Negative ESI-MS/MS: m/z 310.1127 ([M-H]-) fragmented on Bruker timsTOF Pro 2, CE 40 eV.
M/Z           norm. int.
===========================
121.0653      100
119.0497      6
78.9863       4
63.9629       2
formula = C15H21NO4S
fragments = 121.0653 C8H9O-; 119.0497 C8H7O-; 78.9863 CH3O2S-
smiles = Cc1ccc(OCCC(=O)NC2CCS(=O)(=O)C2)cc1C
